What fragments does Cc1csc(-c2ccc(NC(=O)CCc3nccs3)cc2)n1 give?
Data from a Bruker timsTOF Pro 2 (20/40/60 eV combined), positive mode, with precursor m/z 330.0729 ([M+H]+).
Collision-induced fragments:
strong (>30%): 112.0218 [C5H6NS+] 140.0168 [C6H6NOS+]
medium (5-30%): 98.0061 [C4H4NS+] 191.0640 [C10H11N2S+] 330.0728 [C16H16N3OS2+]
weak (<5%): 114.0175 119.0608 142.0127 227.0640 [C13H11N2S+]
